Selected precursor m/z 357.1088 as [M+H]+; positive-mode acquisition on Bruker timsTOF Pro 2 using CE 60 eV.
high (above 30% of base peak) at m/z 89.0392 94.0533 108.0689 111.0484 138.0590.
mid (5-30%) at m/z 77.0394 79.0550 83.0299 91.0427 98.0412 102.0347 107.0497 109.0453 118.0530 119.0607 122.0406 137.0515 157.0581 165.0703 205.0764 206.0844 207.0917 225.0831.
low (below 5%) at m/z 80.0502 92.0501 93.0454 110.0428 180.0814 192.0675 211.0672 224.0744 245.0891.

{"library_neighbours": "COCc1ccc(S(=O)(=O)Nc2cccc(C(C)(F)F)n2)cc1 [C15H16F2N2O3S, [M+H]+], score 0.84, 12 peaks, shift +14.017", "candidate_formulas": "C16H18F2N2O3S (+2.5 ppm), C13H18Cl2N8 (-4.6 ppm), C14H12N8O4 (+9.5 ppm); 110 CHNOPSFCl formulas within 10 ppm", "formula": "C16H18F2N2O3S", "smiles": "CCOCc1cccc(S(=O)(=O)Nc2cccc(C(C)(F)F)n2)c1"}
